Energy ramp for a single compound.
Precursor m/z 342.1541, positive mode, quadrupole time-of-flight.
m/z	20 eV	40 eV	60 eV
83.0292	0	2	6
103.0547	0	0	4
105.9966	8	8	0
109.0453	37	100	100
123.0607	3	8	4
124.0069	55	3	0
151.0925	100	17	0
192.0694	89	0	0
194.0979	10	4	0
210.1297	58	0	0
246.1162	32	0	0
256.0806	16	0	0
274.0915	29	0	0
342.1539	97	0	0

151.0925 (C10H12F+) rules the low-energy spectrum, and 109.0453 (C7H6F+) rules the high-energy one.
{"adduct": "[M+H]+", "fragments": "274.0915 C12H17FNO3S+, 256.0806 C12H15FNO2S+, 246.1162 C11H20NO3S+, 210.1297 C12H17FNO+, 192.0694 C7H14NO3S+, 151.0925 C10H12F+, 124.0069 C2H6NO3S+, 109.0453 C7H6F+", "formula": "C17H24FNO3S", "smiles": "CC(C)(CNC(=O)CS(=O)(=O)C1CCCC1)c1ccc(F)cc1"}
